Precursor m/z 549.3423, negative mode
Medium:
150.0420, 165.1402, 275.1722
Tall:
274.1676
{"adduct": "[2M-H]-", "formula": "C14H21N5O", "smiles": "n1cc2c(=O)nc(NC3CCCC3C(C)(C)C)[nH]c2[nH]1", "instrument": "Bruker timsTOF Pro 2", "collision_energy": "60 eV", "ccs": "240.3"}
